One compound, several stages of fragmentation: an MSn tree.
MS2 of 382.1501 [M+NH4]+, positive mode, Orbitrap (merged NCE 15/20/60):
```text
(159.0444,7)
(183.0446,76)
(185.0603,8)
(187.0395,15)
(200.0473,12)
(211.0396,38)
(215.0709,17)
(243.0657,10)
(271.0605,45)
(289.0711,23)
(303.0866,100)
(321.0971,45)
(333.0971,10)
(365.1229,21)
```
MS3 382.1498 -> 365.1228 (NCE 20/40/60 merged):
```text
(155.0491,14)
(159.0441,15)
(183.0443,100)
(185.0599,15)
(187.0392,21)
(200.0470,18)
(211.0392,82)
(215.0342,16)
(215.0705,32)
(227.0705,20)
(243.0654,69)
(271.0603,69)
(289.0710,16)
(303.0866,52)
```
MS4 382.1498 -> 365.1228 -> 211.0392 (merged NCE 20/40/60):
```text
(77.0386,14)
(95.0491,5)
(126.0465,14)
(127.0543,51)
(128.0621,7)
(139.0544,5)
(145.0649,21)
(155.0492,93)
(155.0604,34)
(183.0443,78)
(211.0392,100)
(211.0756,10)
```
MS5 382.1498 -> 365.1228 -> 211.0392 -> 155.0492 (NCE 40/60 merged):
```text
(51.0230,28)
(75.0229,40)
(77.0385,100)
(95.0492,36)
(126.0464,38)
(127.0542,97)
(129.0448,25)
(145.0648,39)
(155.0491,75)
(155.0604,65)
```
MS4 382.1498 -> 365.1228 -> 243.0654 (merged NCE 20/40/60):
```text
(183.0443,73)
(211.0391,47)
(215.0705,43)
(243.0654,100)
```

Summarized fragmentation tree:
C18H24NO8+ -(H3N)-> C18H21O8+ -(C5H14O5)-> C13H7O3+ -(C2O2)-> C11H7O+
C18H24NO8+ -(H3N)-> C18H21O8+ -(C4H10O4)-> C14H11O4+
Candidate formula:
C18H20O8
Based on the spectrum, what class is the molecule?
Benzenoids > Indanes > Indanones
Give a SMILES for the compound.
c1(O)cccc2c1C(=O)C1(CC(CC(=O)OC)OC1C)C2(O)C(=O)OC
